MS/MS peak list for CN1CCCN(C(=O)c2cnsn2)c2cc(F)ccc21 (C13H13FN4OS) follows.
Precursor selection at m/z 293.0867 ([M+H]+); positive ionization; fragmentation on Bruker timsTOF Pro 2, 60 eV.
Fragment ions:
strong (>30%): 151.067 [C8H8FN2+]
medium (5-30%): 163.068 [C9H8FN2+] 162.072 [C10H9FN+] 150.063 149.053 148.056 [C9H7FN+] 137.052 [C7H6FN2+] 110.041 [C6H5FN+]
Collision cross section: 158.9
